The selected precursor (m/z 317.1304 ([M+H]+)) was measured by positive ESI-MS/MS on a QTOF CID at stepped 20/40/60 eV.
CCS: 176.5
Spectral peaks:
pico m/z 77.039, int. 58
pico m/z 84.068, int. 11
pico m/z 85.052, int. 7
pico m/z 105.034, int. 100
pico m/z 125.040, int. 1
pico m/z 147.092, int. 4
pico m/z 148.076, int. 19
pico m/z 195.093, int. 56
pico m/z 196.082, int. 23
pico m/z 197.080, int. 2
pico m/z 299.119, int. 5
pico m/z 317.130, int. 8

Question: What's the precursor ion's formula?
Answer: C17H18FN2O3+
Question: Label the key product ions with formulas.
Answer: 195.093 C10H12FN2O+, 105.034 C7H5O+, 77.039 C6H5+
Question: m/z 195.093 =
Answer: C10H12FN2O+
Question: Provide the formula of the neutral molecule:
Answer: C17H17FN2O3
Question: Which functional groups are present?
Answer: amide; benzene ring; aryl fluoride
Question: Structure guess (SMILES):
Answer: O=C(COc1ccccc1F)NCCNC(=O)c1ccccc1
Question: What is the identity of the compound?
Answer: 2-(2-fluorophenoxy)-N-[2-(phenylformamido)ethyl]acetamide
